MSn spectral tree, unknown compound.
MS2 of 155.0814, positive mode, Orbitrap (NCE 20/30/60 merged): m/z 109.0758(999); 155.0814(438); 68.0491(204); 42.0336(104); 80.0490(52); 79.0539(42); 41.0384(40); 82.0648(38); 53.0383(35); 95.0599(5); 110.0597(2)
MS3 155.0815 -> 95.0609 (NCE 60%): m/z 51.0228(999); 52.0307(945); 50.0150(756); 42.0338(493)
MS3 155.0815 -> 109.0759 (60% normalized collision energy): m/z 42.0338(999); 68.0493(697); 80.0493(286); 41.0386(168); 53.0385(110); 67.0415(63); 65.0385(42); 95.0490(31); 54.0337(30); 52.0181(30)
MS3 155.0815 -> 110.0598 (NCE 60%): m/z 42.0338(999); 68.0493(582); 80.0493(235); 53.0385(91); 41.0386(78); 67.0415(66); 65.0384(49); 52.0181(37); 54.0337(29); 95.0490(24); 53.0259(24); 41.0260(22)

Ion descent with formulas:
C7H11N2O2+ -(C2H4O2)-> C5H7N2+
C7H11N2O2+ -(CH2O2)-> C6H9N2+
C7H11N2O2+ -(CH3NO)-> C6H8NO+
Q: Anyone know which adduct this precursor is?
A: [M+H]+
Q: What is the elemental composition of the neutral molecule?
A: C7H10N2O2
Q: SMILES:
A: Cc1cc(C)n(CC(=O)O)n1
